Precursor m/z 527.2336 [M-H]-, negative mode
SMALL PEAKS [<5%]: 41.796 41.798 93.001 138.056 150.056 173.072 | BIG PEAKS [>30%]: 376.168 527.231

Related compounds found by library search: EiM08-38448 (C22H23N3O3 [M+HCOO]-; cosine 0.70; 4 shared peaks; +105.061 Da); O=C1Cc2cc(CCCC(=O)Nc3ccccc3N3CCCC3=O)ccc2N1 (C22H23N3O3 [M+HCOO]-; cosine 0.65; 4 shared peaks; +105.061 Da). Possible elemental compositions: C27H36N4O5S (+0.4 ppm), C30H33ClN6O (+0.8 ppm), C20H39ClFN6O5P (+3.2 ppm), C15H38ClFN8O9 (-4.8 ppm); 167 CHNOPSFCl formulas within 5 ppm. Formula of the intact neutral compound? C27H36N4O5S. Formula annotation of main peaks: 376.168 C22H22N3O3-, 150.056 C8H8NO2-. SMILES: C1CN(S(=O)(=O)CC)CCC1C(C)n1c(C)c(C(=O)NCc2c(OC)cc(C)[nH]c2=O)c2ccccc21. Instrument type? Orbitrap ID-X. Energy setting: 20% (normalized).
